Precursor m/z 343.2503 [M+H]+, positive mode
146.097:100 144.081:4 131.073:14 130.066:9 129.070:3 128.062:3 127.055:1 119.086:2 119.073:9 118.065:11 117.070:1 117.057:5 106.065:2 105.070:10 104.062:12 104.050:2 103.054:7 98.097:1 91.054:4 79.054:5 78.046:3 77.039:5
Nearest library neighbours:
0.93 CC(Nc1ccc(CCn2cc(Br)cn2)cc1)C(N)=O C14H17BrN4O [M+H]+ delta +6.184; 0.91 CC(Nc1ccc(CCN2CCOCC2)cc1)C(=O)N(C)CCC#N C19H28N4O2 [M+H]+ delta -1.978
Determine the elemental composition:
C20H30N4O
Formula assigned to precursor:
C20H31N4O+
Do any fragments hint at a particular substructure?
91.054 = benzyl/tropylium; 77.039 = phenyl
Predicted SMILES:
CC(Nc1ccc(CCN2CCCCC2)cc1)C(=O)N(C)CCC#N
Instrument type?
Bruker timsTOF Pro 2
CE:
60 eV
CCS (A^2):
181.2
